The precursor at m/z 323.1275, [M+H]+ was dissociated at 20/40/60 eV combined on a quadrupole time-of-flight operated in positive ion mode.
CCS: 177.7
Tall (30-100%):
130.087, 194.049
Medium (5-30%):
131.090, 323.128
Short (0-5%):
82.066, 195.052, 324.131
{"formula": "C15H19ClN4O2", "name": "(3S,5S)-1-{[5-(4-chlorophenyl)-4-methyl-4H-1,2,4-triazol-3-yl]methyl}-5-(hydroxymethyl)pyrrolidin-3-ol", "smiles": "Cn1c(CN2CC(O)CC2CO)nnc1-c1ccc(Cl)cc1"}
